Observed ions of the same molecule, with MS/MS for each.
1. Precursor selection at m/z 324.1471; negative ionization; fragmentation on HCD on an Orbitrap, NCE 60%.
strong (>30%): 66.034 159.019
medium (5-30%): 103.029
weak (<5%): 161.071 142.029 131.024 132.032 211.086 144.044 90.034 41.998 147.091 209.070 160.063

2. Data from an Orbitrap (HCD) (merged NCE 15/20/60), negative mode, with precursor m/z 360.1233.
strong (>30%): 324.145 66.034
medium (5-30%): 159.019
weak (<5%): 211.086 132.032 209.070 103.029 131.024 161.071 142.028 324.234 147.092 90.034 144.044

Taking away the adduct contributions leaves 325.1544 from 324.1471 as [M-H]-; 325.1539 from 360.1233 as [M+Cl]-.
Q: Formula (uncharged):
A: C17H19N5O2
Q: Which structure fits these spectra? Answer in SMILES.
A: CC(C)n1nnc2ccc(NC(=O)CCn3cccc3)cc2c1=O
